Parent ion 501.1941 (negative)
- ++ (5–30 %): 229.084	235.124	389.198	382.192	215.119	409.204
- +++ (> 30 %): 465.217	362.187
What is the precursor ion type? [M+Cl]-
Neutral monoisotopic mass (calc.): 466.2241
What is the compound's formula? C23H27FN8O2
What's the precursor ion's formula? C23H27ClFN8O2-
NEUTRAL_LOSSES: ClH (hydrogen chloride) to 465.217
2D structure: O=C(Nc1ccc(F)c(NC(=O)C2CCCCC2)c1)C1CCN(c2ccc3nnnn3n2)CC1
Instrument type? Orbitrap ID-X
Collision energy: NCE 30
